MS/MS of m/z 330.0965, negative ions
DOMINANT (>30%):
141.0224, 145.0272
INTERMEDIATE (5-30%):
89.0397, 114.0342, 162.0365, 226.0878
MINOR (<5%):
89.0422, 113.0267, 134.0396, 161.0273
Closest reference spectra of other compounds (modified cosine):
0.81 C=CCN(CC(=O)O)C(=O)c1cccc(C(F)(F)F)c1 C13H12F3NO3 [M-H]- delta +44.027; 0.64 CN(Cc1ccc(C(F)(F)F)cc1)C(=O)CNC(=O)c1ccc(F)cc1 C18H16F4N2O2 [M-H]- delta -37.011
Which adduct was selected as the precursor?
[M-H]-
Which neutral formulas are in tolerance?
C15H16F3NO4 (+1.9 ppm), C12H24Cl2FN3S (-4.3 ppm), C10H14F5N5O2 (-9.0 ppm); 64 CHNOPSFCl formulas within 10 ppm
State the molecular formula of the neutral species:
C15H16F3NO4
Q: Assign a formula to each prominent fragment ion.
226.0878 C14H12NO2-, 145.0272 C7H4F3-, 141.0224 C9H3NO-, 89.0397 C7H5-
Structure, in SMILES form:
O=C(O)CN(C(=O)c1cccc(C(F)(F)F)c1)C1CCOCC1
Library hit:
2-[N-(oxan-4-yl)-1-[3-(trifluoromethyl)phenyl]formamido]acetic acid
Instrument:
Bruker timsTOF Pro 2
Which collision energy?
60 eV
CCS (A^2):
176.1
